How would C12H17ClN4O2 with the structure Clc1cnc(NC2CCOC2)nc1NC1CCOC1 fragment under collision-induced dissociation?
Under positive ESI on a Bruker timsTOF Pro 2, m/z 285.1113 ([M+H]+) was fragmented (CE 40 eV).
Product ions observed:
215.0700 100 C8H12ClN4O+
145.0281 38
285.1122 37 C12H18ClN4O2+
187.0389 20 C6H8ClN4O+
257.0807 19 C10H14ClN4O2+
197.0594 15 C8H10ClN4+
169.0280 11
185.0595 6
255.1014 5 C11H16ClN4O+
214.0749 4
267.1018 4 C12H16ClN4O+
182.0361 4
Collision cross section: 167.1
